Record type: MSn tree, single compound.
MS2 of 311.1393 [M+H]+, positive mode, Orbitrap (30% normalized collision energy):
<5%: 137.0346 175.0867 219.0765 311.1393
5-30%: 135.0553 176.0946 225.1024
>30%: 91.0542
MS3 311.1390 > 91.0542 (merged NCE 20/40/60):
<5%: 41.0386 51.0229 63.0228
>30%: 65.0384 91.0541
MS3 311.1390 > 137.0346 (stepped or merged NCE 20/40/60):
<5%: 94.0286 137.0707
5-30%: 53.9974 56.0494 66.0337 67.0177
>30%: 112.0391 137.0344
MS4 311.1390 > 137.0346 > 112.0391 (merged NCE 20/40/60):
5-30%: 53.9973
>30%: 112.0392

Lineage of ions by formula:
C18H19N2O3+ -(C11H12N2O3)-> C7H7+
Formula: C18H18N2O3
Smiles: Cc1nc2c(OCc3ccccc3)cccn2c(=O)c1CCO
